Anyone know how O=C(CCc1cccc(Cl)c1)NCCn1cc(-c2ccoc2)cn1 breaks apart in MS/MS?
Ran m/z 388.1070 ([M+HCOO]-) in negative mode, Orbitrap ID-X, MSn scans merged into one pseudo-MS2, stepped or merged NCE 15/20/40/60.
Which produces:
Big peaks (30-100%): m/z 44.998	133.041
Mid-size peaks (5-30%): m/z 342.101
